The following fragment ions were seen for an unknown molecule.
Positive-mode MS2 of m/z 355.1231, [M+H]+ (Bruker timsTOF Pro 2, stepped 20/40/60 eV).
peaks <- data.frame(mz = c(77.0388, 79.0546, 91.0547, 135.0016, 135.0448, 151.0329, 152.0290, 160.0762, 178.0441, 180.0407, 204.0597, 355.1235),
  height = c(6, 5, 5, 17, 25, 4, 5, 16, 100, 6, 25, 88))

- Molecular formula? C18H18N4O2S
- Which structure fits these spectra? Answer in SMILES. O=C(O)c1ccccc1CN1CCN(c2ncnc3sccc23)CC1
- Structure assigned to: 2-[(4-{thieno[2,3-d]pyrimidin-4-yl}piperazin-1-yl)methyl]benzoic acid
